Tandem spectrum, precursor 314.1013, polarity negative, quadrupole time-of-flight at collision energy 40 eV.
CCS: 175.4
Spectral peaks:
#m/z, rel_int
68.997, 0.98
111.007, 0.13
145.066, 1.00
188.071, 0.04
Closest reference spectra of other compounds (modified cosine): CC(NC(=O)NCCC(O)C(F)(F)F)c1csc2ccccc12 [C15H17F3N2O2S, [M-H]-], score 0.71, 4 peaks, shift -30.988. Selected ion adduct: [M-H]-. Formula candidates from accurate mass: C15H16F3NO3 (+1.1 ppm), C21H14FNO (+8.4 ppm), C10H23ClN3O4P (-9.2 ppm); 48 CHNOPSFCl formulas within 10 ppm. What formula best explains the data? C15H16F3NO3. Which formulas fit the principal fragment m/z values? 188.071 C11H10NO2-; 145.066 C10H9O-; 111.007 C3H2F3O-; 68.997 CF3-. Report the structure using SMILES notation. Cc1cc2cc(C(=O)NCCC(O)C(F)(F)F)oc2cc1C.
